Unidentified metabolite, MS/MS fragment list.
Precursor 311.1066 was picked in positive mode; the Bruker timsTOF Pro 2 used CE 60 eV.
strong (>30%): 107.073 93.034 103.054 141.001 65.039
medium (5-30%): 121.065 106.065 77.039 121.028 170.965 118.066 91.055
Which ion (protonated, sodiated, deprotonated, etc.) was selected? [M+H]+. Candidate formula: C14H18N2O4S. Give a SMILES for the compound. CC(c1nc(C(C)(C)C)no1)S(=O)(=O)c1ccc(O)cc1.
